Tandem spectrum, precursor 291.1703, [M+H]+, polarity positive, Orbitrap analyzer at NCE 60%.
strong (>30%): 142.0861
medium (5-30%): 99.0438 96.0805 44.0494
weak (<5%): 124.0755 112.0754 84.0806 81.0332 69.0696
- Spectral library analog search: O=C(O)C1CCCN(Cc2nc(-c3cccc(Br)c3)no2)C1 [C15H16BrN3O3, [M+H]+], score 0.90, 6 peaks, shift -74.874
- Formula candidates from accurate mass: C16H22N2O3 (-0.1 ppm), C11H23ClN6O (+2.9 ppm), C11H22F4N2O2 (+4.4 ppm); 7 CHNOPSFCl formulas within 5 ppm
- Proposed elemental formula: C16H22N2O3
- For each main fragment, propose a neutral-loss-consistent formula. 142.0861 C7H12NO2+; 99.0438 C5H7O2+; 44.0494 C2H6N+
- Diagnostic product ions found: 84.0806 = tetrahydropyridinium (piperidine type)
- Please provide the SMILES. Cc1ccc(NC(=O)CN2CCC(C(=O)O)CC2)c(C)c1
